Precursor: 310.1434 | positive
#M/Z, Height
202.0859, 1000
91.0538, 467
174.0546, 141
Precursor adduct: [M+H]+. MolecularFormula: C19H19NO3. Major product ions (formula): 202.0859 C12H12NO2+, 174.0546 C10H8NO2+, 91.0538 C7H7+. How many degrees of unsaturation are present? 11. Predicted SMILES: O=c1c(CCCOCc2ccccc2)c(O)[nH]c2ccccc12. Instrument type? Orbitrap ID-X. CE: 30% (normalized).
